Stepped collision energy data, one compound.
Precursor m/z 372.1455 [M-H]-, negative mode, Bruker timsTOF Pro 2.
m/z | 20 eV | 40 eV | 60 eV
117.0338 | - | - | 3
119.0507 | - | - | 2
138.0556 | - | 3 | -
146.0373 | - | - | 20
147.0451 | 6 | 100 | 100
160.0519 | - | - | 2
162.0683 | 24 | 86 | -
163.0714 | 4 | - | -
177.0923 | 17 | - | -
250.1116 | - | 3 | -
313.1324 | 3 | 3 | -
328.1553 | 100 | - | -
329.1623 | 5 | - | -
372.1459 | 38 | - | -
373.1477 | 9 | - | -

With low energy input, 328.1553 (C19H22NO4-) is the prominent product ion; with high energy input, 147.0451 (C9H7O2-) is.
Neutral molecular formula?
C20H23NO6
Any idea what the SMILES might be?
COc1cc2c(cc1OC)C(CC(=O)O)N(C(=O)c1cc(C)oc1C)CC2
